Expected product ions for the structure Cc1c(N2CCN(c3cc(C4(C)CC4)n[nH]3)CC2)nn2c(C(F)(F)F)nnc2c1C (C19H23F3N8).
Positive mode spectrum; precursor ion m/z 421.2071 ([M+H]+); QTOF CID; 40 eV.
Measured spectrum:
150.103:40 164.119:54 176.120:25 188.094:26 205.146:60 217.071:24 238.091:25 258.097:100 361.189:55 381.196:73 401.202:34 421.209:47
